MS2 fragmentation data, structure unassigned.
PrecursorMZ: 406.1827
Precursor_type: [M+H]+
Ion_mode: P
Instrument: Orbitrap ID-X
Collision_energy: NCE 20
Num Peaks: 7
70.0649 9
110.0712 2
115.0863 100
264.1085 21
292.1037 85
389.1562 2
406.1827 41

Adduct [M+H]+ -> M = 406.1827 - 1.0073 = 405.1754 Da
Accurate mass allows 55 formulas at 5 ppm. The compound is C17H23N7O5 (-1.6 ppm, 10 rings plus double bonds).
My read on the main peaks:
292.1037 C12H14N5O4+, loss of C5H10N2O
264.1085 C11H14N5O3+, loss of C6H10N2O2
115.0863 C5H11N2O+, loss of C12H13N5O4
70.0649 C4H8N+, loss of C13H16N6O5; pyrrolinium (proline/pyrrolidine immonium)
Structural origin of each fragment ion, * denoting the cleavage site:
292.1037 *C(=O)C(Cc1cnc[nH]1)NC(=O)C1CC(=O)N(C)C(=O)N1
264.1085 *C(Cc1cnc[nH]1)NC(=O)C1CC(=O)N(C)C(=O)N1
115.0863 *N1CCCC1C(N)=O
70.0649 *C1CCCN1*
Top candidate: Taltirelin, C17H23N7O5, SMILES CN1C(=O)CC(C(=O)NC(Cc2cnc[nH]2)C(=O)N2CCCC2C(N)=O)NC1=O
